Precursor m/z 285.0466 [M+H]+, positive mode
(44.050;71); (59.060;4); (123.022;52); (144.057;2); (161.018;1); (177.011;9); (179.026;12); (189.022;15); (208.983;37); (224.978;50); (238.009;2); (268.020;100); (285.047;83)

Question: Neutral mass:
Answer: 284.0386
Question: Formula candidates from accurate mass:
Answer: C7H10F2N4O4S (+0.8 ppm), C12H13ClN2O2S (+2.5 ppm), C10H4N8O3 (-4.6 ppm), C10H9F5N2S (-4.7 ppm); 31 CHNOPSFCl formulas within 5 ppm
Question: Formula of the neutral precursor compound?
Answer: C12H13ClN2O2S
Question: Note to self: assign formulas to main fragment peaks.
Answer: 268.020 C12H11ClNO2S+; 224.978 C10H6ClO2S+; 208.983 C10H6ClOS+; 123.022 C2H7N2O2S+; 59.060 C2H7N2+; 44.050 C2H6N+
Question: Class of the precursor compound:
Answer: Benzenoids > Naphthalenes > Naphthalene sulfonic acids and derivatives
Question: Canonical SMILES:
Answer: NCCNS(=O)(=O)c1cccc2c(Cl)cccc12
Question: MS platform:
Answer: Orbitrap ID-X
Question: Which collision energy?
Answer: NCE 20%
